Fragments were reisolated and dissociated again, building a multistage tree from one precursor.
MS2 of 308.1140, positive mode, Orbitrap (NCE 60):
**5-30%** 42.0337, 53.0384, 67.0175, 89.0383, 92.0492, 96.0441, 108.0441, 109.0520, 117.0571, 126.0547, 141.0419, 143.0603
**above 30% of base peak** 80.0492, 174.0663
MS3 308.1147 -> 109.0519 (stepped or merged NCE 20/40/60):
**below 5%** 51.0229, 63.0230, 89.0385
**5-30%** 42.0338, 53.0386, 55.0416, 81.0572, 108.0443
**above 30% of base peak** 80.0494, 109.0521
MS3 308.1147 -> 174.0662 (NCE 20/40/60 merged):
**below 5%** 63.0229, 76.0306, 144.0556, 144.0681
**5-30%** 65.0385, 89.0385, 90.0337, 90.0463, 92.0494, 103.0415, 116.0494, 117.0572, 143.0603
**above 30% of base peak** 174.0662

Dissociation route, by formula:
C16H14N5O2+ -(C10H7N4O)-> C6H7NO+
Question: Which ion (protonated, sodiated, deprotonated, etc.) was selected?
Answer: [M+H]+
Question: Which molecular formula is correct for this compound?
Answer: C16H13N5O2
Question: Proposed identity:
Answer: 1-methyl-4-[3-(2-methyl-2H-indazol-3-yl)-1,2,4-oxadiazol-5-yl]-1,2-dihydropyridin-2-one
Question: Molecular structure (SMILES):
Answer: Cn1nc2ccccc2c1-c1noc(-c2ccn(C)c(=O)c2)n1
